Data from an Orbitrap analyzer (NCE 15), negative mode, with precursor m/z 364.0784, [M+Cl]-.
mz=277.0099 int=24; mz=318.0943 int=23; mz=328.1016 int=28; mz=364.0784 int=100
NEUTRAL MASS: 329.1100
FORMULA: C13H14F3N5O2
NEUTRAL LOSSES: ClH (hydrogen chloride) to 328.1016
SMILES: O=C(NCc1nnc2cc(C(F)(F)F)ccn12)N1CCOCC1
